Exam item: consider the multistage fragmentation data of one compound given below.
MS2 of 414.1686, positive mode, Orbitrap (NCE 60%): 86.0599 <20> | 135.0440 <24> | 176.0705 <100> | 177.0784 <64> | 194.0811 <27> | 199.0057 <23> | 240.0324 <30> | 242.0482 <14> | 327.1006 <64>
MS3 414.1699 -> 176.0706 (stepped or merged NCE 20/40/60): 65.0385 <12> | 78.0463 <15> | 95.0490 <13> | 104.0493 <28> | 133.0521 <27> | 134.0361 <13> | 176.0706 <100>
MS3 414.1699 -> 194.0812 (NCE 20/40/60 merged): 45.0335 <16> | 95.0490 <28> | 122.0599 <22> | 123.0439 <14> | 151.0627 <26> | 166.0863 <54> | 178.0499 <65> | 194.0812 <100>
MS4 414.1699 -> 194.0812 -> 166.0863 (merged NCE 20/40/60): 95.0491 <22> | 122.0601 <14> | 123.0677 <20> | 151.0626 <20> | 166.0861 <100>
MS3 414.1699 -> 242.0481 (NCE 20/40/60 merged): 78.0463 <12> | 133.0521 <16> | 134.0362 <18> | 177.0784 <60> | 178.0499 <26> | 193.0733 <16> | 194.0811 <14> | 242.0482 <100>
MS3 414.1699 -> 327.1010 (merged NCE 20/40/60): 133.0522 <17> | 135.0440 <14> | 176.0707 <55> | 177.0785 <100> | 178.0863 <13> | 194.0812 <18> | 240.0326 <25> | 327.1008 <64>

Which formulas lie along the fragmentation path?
C18H28N3O6S+ -(C8H18N2O4S)-> C10H10NO2+
C18H28N3O6S+ -(C8H16N2O2)-> C10H12NO4S+
C18H28N3O6S+ -(C4H9NO)-> C14H19N2O5S+
1. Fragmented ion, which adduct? [M+H]+
2. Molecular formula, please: C18H27N3O6S
3. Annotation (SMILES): COc1ccc(S(=O)(=O)N2CCOCC2)cc1C(=O)NCCN1CCOCC1
4. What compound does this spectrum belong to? 2-methoxy-N-[2-(4-morpholinyl)ethyl]-5-(4-morpholinylsulfonyl)benzamide
